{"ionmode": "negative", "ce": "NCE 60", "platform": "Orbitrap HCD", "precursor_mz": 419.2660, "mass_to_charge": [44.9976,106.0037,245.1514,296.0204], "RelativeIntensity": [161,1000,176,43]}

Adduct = [M+HCOO]-
Formula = C21H34N4O2
Smiles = CCCCC1CCC(c2nc(C#N)c(NCCCN3CCOCC3)o2)CC1
